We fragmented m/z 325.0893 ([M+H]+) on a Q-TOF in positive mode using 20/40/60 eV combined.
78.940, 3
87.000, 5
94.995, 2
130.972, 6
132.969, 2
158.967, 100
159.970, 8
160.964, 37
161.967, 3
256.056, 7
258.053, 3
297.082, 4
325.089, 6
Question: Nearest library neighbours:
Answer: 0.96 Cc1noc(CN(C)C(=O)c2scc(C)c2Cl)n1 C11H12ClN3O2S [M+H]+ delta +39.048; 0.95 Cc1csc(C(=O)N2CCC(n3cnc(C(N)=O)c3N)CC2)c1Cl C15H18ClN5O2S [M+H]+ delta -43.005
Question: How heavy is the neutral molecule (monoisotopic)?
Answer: 324.0812
Question: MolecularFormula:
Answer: C14H17ClN4OS
Question: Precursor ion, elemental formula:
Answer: C14H18ClN4OS+
Question: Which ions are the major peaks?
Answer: 256.056 C12H15ClNOS+; 158.967 C6H4ClOS+; 130.972 C5H4ClS+
Question: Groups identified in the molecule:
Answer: amide; piperidine; thiophene; aryl chloride
Question: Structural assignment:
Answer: Cc1csc(C(=O)N2CCC(Cn3ccnn3)CC2)c1Cl
